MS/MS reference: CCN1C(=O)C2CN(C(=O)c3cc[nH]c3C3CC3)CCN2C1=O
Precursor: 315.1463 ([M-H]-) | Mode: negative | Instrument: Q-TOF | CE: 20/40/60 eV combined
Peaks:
315.1471,100 C16H19N4O3- | 139.0520,52 C6H7N2O2- | 106.0668,20 C7H8N- | 127.0516,13 C5H7N2O2- | 175.0881,6 C10H11N2O-
131.0618,4 C8H7N2- | 145.0773,3 C9H9N2-
CCS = 178.2
